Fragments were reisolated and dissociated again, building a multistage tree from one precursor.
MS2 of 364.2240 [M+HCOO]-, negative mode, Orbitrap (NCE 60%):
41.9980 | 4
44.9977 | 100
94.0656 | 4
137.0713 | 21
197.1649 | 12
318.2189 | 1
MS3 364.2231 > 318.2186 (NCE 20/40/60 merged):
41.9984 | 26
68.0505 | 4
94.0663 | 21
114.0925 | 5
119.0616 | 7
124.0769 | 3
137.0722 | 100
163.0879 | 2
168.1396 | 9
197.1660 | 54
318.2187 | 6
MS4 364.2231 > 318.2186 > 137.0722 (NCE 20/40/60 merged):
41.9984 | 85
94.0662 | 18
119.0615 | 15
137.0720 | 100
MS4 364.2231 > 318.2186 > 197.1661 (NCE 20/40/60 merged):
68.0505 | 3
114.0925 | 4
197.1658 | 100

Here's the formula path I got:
C19H30N3O4- -(CH2O2)-> C18H28N3O2- -(C11H19NO)-> C7H9N2O-
C19H30N3O4- -(CH2O2)-> C18H28N3O2- -(C7H7NO)-> C11H21N2O-
Question: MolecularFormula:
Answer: C18H29N3O2
Question: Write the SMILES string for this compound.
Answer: CCCCNC(=O)CC1CCN(C(=O)c2[nH]c(C)cc2C)CC1
